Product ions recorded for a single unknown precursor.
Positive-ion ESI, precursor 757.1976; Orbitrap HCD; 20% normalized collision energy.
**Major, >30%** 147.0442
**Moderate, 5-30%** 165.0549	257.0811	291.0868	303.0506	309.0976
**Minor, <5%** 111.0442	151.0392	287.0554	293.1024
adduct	[M+H]+
neutral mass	756.1902
precursor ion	C36H37O18+
formula	C36H36O18
rdbe	19
class	Phenylpropanoids and polyketides > Flavonoids > Flavonoid glycosides
groups	ester; phenol; alcohol; glycoside; benzene ring
smiles	CC1OC(OCC2OC(Oc3c(-c4ccc(O)c(O)c4)oc4cc(O)cc(O)c4c3=O)C(O)C(O)C2OC(=O)C=Cc2ccc(O)cc2)C(O)C(O)C1O
name	Variabiloside E
